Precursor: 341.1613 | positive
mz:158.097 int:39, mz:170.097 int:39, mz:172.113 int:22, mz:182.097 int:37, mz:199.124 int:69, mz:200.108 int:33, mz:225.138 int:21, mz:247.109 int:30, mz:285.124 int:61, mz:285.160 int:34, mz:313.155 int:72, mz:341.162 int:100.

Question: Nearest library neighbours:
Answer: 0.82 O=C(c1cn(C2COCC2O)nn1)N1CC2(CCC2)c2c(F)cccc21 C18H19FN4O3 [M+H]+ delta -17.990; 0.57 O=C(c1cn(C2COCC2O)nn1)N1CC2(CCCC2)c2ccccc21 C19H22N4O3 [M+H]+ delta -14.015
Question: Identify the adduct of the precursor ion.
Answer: [M+H]+
Question: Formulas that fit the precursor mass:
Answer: C10H22ClFN8O2 (+0.6 ppm), C18H20N4O3 (+1.4 ppm), C14H28O7S (-4.6 ppm), C16H19F3N4O (+8.6 ppm); 52 CHNOPSFCl formulas within 10 ppm
Question: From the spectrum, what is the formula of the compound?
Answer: C18H20N4O3
Question: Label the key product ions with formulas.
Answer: 170.097 C12H12N+, 158.097 C11H12N+
Question: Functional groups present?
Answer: amide; alcohol; benzene ring
Question: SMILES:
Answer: O=C(c1cn(C2COCC2O)nn1)N1CC2(CCC2)c2ccccc21
Question: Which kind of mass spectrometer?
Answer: Bruker timsTOF Pro 2
Question: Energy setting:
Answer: 20 eV
Question: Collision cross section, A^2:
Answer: 182.4
